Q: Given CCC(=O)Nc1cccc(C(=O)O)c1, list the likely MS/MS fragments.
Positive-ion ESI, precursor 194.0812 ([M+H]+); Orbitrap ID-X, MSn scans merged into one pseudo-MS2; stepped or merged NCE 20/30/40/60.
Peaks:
strong (>30%): 176.0704 [C10H10NO2+] 94.0649 [C6H8N+]
medium (5-30%): 194.0809 [C10H12NO3+] 166.0861 [C9H12NO2+] 148.0755 [C9H10NO+] 138.0547 [C7H8NO2+] 110.0598 [C6H8NO+] 95.0489 [C6H7O+] 92.0493 [C6H6N+] 77.0384 [C6H5+] 65.0384 57.0333 [C3H5O+] 51.0229
weak (<5%): 120.0806 [C8H10N+] 120.0442 [C7H6NO+] 93.0570 [C6H7N+]
